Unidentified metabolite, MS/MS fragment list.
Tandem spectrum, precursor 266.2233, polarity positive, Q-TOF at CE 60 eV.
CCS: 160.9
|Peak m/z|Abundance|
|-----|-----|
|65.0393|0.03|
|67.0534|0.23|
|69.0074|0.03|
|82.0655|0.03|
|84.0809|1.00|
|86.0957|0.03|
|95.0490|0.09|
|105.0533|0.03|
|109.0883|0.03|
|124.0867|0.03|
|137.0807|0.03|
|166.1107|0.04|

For [M+H]+ the neutral molecule weighs 266.2233 - 1.0073 = 265.2160.
How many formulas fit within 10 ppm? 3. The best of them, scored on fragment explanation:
C12H28FN3O2 -2.0 ppm, 3%
C15H27N3O +2.3 ppm, 97%
C8H24FN9 +8.1 ppm, 66%
Given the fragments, C15H27N3O is the most plausible formula (+2.3 ppm; RDBE 4).
Annotated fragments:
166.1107 C9H14N2O+, loss of C6H14N
95.0490 C6H7O+, loss of C9H21N3
84.0809 C5H10N+, loss of C10H18N2O
67.0534 C5H7+, loss of C10H21N3O
65.0393 C5H5+, loss of C10H23N3O
These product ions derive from NC1CCCC1C(=O)N1CCC(CN2CCCC2)C1, molecular formula C15H27N3O.
